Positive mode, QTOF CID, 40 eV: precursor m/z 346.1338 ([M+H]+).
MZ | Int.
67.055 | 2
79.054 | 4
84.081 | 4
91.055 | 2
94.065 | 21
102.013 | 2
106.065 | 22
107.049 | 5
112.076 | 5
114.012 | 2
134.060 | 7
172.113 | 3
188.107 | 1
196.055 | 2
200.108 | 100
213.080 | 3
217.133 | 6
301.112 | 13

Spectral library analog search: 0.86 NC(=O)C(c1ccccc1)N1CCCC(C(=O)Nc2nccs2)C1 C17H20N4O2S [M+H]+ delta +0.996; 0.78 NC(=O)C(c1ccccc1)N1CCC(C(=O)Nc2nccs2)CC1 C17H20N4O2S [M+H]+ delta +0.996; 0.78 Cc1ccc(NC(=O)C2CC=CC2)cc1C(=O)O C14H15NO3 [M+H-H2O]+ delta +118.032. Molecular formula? C16H19N5O2S. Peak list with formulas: 301.112 C15H17N4OS+; 217.133 C13H17N2O+; 200.108 C13H14NO+; 134.060 C8H8NO+; 112.076 C6H10NO+; 106.065 C7H8N+; 94.065 C6H8N+; 84.081 C5H10N+. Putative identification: 1-[carbamoyl(phenyl)methyl]-N-(1,3,4-thiadiazol-2-yl)piperidine-3-carboxamide. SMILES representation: NC(=O)C(c1ccccc1)N1CCCC(C(=O)Nc2nncs2)C1.
